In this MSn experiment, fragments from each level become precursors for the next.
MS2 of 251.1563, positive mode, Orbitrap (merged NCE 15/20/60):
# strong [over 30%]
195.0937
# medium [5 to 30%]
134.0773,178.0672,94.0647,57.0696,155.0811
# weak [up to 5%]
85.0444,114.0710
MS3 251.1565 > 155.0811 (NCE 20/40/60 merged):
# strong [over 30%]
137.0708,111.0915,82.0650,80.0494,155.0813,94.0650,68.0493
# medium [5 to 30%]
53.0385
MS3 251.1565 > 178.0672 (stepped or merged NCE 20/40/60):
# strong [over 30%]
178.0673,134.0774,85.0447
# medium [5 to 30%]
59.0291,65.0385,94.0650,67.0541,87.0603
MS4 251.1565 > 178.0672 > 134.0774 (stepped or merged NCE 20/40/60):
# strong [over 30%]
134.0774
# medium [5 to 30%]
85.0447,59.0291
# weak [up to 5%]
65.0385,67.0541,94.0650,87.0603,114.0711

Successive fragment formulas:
C11H21F2N2O2+ -(C4H10F2)-> C7H11N2O2+
C11H21F2N2O2+ -(C4H11N)-> C7H10F2NO2+ -(CO2)-> C6H10F2N+
Question: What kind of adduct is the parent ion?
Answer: [M+H]+
Question: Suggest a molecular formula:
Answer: C11H20F2N2O2
Question: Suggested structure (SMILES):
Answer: CC(C)(C)OC(=O)N1CCC(CN)C(F)(F)C1
Question: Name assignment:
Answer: TERT-BUTYL 4-(AMINOMETHYL)-3,3-DIFLUOROPIPERIDINE-1-CARBOXYLATE
